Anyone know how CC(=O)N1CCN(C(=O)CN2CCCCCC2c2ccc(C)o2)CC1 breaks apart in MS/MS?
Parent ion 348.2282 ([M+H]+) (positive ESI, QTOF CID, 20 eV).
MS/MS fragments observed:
(348.2288 100), (163.1125 57), (252.1716 30), (192.1392 16), (266.1867 10), (186.1246 9), (95.0499 4), (330.2180 3)
